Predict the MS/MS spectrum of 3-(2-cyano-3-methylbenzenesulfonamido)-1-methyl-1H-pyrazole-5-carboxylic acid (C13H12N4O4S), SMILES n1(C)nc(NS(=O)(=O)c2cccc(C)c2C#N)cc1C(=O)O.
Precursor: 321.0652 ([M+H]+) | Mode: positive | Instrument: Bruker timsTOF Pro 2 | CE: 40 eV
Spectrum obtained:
MZ=96.056|INT=13.8
MZ=98.024|INT=14.0
MZ=107.024|INT=7.9
MZ=123.043|INT=13.3
MZ=140.046|INT=63.4
MZ=141.054|INT=100.0
MZ=196.076|INT=12.6
MZ=303.054|INT=10.4
